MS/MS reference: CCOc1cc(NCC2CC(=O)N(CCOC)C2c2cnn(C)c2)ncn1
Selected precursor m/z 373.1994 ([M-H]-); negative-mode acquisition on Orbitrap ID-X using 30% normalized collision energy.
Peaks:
m/z & RelativeIntensity % \\
121.0765 & 34 \\
122.0358 & 14 \\
138.0666 & 100 \\
222.1242 & 53 \\
373.1982 & 56 \\
